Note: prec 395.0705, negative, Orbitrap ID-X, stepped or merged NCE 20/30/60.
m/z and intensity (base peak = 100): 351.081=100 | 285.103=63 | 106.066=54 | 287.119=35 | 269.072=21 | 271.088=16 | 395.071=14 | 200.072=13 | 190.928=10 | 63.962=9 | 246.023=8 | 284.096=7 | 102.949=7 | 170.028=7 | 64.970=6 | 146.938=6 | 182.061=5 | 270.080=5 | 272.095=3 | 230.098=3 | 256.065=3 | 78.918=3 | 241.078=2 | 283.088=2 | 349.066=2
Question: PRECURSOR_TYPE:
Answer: [M-H]-
Question: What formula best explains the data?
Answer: C20H16N2O5S
Question: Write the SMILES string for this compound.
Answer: CN1C(=O)c2cccc3c(S(=O)(=O)N(C)c4ccccc4C(=O)O)ccc1c23
